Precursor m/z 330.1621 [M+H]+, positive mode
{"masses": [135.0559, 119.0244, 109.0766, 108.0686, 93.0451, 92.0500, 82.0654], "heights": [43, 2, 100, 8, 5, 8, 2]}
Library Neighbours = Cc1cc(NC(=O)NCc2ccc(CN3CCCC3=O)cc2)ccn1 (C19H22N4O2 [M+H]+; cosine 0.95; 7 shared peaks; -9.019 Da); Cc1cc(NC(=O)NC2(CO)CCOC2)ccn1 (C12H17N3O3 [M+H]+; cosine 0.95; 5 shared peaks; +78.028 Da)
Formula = C18H20FN3O2
Fragments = 109.0766 C6H9N2+, 108.0686 C6H8N2+, 93.0451 C5H5N2+, 92.0500 C6H6N+
Smiles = Cc1cc(NC(=O)NCC2CCOC2c2ccc(F)cc2)ccn1
Instrument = Bruker timsTOF Pro 2
Collision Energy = 60 eV
Ccs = 176.6
